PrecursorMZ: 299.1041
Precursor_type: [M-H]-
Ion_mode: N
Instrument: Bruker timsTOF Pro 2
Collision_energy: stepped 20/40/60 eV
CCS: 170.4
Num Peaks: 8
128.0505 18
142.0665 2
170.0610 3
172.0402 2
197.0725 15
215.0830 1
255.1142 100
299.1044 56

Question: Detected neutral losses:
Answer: CO2 (carbon dioxide) to 255.1142
Question: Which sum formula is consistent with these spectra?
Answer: C16H16N2O4
Question: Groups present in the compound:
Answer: carboxylic acid; amide; benzene ring; pyridine; morpholine
Question: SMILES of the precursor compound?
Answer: O=C(O)CC1COCCN1C(=O)c1ccc2ncccc2c1
Question: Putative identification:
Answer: 2-[4-(quinoline-6-carbonyl)morpholin-3-yl]acetic acid
